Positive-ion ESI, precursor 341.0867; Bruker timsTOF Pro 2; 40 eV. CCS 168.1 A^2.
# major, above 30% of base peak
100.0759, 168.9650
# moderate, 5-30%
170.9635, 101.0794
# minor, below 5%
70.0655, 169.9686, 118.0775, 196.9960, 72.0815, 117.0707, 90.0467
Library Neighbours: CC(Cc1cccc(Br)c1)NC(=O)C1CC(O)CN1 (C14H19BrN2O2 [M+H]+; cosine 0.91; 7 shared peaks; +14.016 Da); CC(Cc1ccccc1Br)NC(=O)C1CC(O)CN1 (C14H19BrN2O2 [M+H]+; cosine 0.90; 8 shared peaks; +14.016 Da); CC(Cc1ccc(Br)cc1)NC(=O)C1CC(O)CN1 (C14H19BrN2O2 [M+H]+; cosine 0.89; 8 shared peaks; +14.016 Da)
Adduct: [M+H]+
Formula: C15H21BrN2O2
Rdbe: 6
Name: N-[2-(2-bromophenyl)propan-2-yl]-4-methylmorpholine-3-carboxamide
Smiles: N1(C)CCOCC1C(=O)NC(C)(C)c1ccccc1Br
